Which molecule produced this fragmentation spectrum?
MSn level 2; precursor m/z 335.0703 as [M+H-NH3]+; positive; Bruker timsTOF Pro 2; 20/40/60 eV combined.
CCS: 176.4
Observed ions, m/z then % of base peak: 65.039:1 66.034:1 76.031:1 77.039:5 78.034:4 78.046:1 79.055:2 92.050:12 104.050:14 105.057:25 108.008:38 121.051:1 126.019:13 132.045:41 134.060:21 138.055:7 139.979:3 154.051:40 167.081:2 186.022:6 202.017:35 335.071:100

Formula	C15H17N3O5S
Groups	carboxylic acid; amide; aniline nitrogen; sulfonamide; benzene ring
Smiles	c1(C(N)=O)ccc(N(C)S(=O)(=O)c2cc(C(=O)O)n(CC)c2)cc1
